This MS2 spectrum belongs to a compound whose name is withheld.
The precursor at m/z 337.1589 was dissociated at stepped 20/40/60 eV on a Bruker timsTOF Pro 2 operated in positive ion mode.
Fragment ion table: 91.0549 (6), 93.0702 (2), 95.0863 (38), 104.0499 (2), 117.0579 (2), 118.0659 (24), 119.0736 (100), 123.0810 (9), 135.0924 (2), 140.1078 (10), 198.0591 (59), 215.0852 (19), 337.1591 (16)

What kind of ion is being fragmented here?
[M+H]+
Assigned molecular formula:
C17H24N2O3S
Which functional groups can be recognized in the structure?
amide, aniline nitrogen, sulfonamide, benzene ring
Candidate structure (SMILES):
CS(=O)(=O)Nc1ccccc1C(C)NC(=O)C1CC2CCC1C2
